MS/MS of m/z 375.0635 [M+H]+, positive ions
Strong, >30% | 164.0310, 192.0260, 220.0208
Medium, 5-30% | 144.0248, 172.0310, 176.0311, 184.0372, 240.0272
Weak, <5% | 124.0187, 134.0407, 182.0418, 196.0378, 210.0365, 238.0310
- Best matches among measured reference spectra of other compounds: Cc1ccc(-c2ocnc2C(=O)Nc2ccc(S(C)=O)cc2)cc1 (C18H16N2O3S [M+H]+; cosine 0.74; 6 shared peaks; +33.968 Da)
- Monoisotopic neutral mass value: 374.0548
- Composition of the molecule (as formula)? C15H13F3N2O4S
- Peak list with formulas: 240.0272 C11H5F3NO2+; 220.0208 C11H4F2NO2+; 196.0378 C10H5F3N+; 192.0260 C10H4F2NO+; 184.0372 C9H5F3N+; 176.0311 C10H4F2N+; 164.0310 C9H4F2N+; 124.0187 C9H2N+
- Mass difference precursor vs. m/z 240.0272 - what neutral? C4H9NO2S
- Unsaturation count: 9
- Structure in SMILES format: O=C(c1cc2cccc(C(F)(F)F)c2[nH]c1=O)N1CCS(=O)(=O)CC1
- Instrument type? Bruker timsTOF Pro 2
- Collision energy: 60 eV
